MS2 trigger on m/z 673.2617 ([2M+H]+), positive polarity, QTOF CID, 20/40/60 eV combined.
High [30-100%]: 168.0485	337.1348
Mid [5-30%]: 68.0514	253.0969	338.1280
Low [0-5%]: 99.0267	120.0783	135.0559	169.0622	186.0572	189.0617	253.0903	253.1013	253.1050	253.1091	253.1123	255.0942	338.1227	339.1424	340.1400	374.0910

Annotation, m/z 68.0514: C4H6N+. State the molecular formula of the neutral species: C15H20N4O3S. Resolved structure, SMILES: Cc1noc(C2CC(O)CN2C(=O)c2csc(CC(C)C)n2)n1.
